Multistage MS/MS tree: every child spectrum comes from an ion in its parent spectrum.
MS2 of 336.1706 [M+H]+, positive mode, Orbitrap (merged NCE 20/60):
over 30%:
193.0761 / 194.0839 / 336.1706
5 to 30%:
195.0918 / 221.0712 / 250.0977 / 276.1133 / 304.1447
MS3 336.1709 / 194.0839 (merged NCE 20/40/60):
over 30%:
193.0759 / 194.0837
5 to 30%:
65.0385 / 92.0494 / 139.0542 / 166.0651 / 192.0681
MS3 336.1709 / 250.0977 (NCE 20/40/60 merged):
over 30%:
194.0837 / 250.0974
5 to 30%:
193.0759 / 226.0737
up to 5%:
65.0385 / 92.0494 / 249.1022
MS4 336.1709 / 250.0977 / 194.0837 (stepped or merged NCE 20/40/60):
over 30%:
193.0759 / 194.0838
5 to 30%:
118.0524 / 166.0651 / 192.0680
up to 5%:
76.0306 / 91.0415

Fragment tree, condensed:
C20H22N3O2+, minus C7H12NO2 gives C13H10N2+
C20H22N3O2+, minus C5H10O gives C15H12N3O+, minus C2H2NO gives C13H10N2+
Formula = C20H21N3O2
Smiles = COC1CCCN(C(=O)c2ccc(-n3cnc4ccccc43)cc2)C1
